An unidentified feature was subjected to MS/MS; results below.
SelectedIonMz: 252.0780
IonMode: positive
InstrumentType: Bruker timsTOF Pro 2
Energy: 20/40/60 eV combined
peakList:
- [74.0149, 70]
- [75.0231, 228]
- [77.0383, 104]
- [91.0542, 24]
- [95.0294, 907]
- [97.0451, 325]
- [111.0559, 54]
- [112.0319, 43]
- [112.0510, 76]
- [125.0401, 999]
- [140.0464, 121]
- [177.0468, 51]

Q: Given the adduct [M+H]+, what is the neutral mass? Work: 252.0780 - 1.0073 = 251.0707 Da.
10 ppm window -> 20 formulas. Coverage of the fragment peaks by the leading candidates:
C11H10FN3O3 +0.4 ppm, 100%
C9H12F3N3S +1.3 ppm, 97%
C9H7F2N7 -9.5 ppm, 94%
The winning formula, C11H10FN3O3, shows a +0.4 ppm deviation and RDBE 8.
Breaking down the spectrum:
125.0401 C7H6FO+, loss of C4H5N3O2
97.0451 C6H6F+, loss of C5H5N3O3
95.0294 C6H4F+, loss of C5H7N3O3
77.0383 C6H5+, loss of C5H6FN3O3; phenyl
75.0231 C6H3+, loss of C5H8FN3O3
With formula C11H10FN3O3, the structure that explains the spectrum is Cc1nonc1NC(=O)COc1ccc(F)cc1.
